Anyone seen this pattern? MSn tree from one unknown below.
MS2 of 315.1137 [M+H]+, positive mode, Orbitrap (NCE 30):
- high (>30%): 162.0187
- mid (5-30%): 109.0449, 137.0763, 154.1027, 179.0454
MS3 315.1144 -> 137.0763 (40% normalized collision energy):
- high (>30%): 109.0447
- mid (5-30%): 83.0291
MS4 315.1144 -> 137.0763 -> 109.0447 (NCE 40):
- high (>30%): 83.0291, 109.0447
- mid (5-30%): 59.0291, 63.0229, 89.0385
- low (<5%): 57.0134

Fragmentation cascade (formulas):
C17H16FN2O3+ -(C8H6N2O3)-> C9H10F+ -(C2H4)-> C7H6F+
1. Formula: C17H15FN2O3
2. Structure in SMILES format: CC(CNC(=O)c1cccc2[nH]c(=O)oc12)c1cccc(F)c1
